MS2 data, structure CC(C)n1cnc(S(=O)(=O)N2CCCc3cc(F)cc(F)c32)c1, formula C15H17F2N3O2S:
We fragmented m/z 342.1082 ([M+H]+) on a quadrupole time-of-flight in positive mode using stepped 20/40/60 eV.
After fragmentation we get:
148.0566 4
153.0397 2
154.0472 5
157.0439 2
168.0630 58
169.0708 100
342.1086 11
Collision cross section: 175.8
